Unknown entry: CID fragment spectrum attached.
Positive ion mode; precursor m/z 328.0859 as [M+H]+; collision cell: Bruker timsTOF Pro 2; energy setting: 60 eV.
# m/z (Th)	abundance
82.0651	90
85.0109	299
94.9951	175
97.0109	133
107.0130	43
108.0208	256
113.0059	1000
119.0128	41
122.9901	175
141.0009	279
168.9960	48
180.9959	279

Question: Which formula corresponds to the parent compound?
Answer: C14H17NO6S
Question: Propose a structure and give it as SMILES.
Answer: C1OCC1N(C1CC1)S(=O)(=O)c1ccc(C(=O)O)cc1OC
Question: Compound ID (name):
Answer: 4-[cyclopropyl(oxetan-3-yl)sulfamoyl]-3-methoxybenzoic acid
